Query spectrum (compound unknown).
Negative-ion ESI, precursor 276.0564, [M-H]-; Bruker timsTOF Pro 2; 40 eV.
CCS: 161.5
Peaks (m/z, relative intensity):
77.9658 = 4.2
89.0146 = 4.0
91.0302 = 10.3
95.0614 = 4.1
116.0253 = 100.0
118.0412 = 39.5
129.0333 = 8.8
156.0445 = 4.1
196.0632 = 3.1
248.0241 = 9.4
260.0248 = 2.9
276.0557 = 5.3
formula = C11H11N5O2S
smiles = O=S(=O)(Nc1ccc(C#N)cn1)c1cnn(CC)c1
